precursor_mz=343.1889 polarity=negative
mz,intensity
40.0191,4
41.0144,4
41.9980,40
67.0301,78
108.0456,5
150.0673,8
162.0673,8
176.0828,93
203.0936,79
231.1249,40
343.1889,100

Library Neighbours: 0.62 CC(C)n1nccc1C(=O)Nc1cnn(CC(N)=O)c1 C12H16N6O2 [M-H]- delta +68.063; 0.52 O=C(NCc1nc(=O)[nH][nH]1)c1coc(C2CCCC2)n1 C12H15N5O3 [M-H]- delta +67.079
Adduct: [M-H]-
Candidate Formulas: C17H24N6O2 (+0.3 ppm), C14H28ClF3N4 (+2.1 ppm), C22H26F2O (+2.9 ppm); 17 CHNOPSFCl formulas within 5 ppm
Formula: C17H24N6O2
Fragments: 203.0936 C10H11N4O-, 176.0828 C9H10N3O-, 67.0301 C3H3N2-
Rdbe: 9
Groups: tertiary amine; piperazine; pyrimidine
Smiles: CC(C)c1noc(CN2CCN(c3nc(C4CC4)cc(=O)[nH]3)CC2)n1
Instrument: Orbitrap ID-X, MSn scans merged into one pseudo-MS2
Collision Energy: stepped or merged NCE 20/40/45/60
